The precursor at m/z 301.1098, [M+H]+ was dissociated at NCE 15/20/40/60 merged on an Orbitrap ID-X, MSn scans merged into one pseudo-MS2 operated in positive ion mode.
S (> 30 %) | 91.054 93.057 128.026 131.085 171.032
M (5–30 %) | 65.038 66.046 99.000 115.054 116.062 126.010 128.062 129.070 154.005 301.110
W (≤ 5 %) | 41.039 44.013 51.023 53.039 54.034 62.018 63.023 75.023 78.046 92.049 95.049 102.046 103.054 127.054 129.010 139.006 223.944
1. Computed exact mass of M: 300.1029
2. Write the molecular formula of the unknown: C17H17ClN2O
3. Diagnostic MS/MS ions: 91.054 = benzyl/tropylium
4. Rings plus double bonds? 10
5. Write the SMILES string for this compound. c1cc(NC(=O)NC2CCCc3ccccc32)ccc1Cl
